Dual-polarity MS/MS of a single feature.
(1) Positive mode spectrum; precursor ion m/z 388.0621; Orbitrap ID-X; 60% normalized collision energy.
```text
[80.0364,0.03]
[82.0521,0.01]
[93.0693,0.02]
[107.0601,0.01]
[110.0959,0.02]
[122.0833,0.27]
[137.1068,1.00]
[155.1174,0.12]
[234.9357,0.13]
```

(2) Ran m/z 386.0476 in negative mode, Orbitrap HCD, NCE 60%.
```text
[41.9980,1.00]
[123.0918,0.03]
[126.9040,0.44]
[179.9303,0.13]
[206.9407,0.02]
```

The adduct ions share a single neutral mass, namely 387.0548 from 388.0621 as [M+H]+; 387.0549 from 386.0476 as [M-H]-.
Q: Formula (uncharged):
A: C13H18IN5O
Q: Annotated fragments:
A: from the [M+H]+ precursor, 234.9357 C5H4IN2O+, 137.1068 C8H13N2+, 122.0833 C7H10N2+, 80.0364 C4H4N2+
Q: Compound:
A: N-[(5-tert-butyl-1H-pyrazol-3-yl)methyl]-4-iodo-1-methyl-1H-pyrazole-5-carboxamide
Q: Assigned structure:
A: N(Cc1cc(C(C)(C)C)n[nH]1)C(=O)c1c(I)cnn1C
